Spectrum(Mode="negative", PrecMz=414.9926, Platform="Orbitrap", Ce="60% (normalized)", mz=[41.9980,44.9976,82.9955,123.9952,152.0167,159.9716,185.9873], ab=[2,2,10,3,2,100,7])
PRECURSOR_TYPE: [M+HCOO]-
Molecular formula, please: C15H12Cl2N2O3S
What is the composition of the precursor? C16H13Cl2N2O5S-
Give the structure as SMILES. O=C(NCC1CN(c2ccc(Cl)c(Cl)c2)C(=O)O1)c1cccs1
